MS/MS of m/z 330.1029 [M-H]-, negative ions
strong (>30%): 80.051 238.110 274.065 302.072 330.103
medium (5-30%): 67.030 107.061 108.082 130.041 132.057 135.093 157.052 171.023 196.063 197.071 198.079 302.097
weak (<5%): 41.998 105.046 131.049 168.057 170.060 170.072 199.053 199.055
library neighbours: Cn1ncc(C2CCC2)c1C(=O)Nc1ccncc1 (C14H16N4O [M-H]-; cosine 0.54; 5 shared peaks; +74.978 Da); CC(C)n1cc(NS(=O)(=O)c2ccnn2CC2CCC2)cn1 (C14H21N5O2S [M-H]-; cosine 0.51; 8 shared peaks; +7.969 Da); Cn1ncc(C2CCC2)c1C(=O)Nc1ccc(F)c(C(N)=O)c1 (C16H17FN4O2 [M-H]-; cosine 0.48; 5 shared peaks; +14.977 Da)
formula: C15H17N5O2S
precursor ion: C15H16N5O2S-
rdbe: 10
smiles: O=S(=O)(Nc1cccc2cn[nH]c12)c1ccnn1CC1CCC1
instrument: Orbitrap ID-X, MSn scans merged into one pseudo-MS2
collision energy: NCE 20/40/45/60 merged
